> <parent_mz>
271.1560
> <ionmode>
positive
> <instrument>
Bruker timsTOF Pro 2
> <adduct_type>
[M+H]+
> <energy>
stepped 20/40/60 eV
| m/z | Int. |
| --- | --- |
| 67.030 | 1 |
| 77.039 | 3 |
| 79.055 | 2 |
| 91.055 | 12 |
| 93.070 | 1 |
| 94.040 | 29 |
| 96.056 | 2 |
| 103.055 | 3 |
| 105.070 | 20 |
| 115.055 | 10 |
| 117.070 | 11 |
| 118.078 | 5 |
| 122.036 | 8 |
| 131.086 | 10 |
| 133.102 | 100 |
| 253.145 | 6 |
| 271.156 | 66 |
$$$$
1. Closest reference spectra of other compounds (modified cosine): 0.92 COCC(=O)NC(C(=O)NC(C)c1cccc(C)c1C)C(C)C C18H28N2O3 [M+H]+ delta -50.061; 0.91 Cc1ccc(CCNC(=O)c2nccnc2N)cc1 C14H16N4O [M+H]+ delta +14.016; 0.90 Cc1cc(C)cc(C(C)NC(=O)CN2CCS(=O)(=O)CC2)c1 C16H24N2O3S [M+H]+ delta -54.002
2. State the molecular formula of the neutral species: C15H18N4O
3. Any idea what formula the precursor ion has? C15H19N4O+
4. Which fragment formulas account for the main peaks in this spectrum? 133.102 C10H13+, 131.086 C10H11+, 122.036 C5H4N3O+, 117.070 C9H9+, 115.055 C9H7+, 105.070 C8H9+, 94.040 C4H4N3+, 91.055 C7H7+
5. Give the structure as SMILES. Cc1cc(C)cc(CCNC(=O)c2nccnc2N)c1
